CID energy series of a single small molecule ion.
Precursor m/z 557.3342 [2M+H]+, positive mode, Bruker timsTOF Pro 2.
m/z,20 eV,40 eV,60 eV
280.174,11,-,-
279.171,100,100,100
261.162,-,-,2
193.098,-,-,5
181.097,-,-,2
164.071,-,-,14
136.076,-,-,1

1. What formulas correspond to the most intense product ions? 279.171 C15H23N2O3+; 164.071 C9H10NO2+
2. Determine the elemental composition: C15H22N2O3
3. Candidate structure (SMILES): CC(C)c1cc(C(=O)N2CCC(O)C2(C)C)cc(O)n1
4. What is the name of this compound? 4-(3-hydroxy-2,2-dimethylpyrrolidine-1-carbonyl)-6-(propan-2-yl)pyridin-2-ol
